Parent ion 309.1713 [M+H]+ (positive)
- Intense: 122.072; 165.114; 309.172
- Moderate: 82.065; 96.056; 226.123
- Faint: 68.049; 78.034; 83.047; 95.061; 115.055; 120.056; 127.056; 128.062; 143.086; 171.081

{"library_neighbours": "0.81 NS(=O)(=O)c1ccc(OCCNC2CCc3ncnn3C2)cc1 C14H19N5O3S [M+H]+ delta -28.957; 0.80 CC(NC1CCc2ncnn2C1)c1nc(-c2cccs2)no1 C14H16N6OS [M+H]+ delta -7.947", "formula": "C18H20N4O", "smiles": "c1ccc2cc(OCCNC3CCc4ncnn4C3)ccc2c1", "instrument": "Bruker timsTOF Pro 2", "collision_energy": "20/40/60 eV combined", "ccs": "162.3"}
